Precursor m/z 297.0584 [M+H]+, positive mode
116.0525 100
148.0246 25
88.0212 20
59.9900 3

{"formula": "C10H20N2S4", "precursor_ion": "C10H21N2S4+", "class": "Amines", "name": "disulfiram", "smiles": "S(SC(=S)N(CC)CC)C(=S)N(CC)CC", "instrument": "Orbitrap ID-X", "collision_energy": "NCE 20%"}
